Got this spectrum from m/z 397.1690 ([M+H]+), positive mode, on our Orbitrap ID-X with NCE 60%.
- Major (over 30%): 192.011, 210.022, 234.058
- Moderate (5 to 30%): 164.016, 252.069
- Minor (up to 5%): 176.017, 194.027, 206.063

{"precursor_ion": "C21H25N4O2S+", "formula": "C21H24N4O2S", "name": "2-METHYL-5-PROPYL-3-[4-(PYRIDIN-2-YL)PIPERAZINE-1-CARBONYL]-4H,5H-THIENO[3,2-C]PYRIDIN-4-ONE", "smiles": "CCCn1ccc2sc(C)c(C(=O)N3CCN(c4ccccn4)CC3)c2c1=O"}
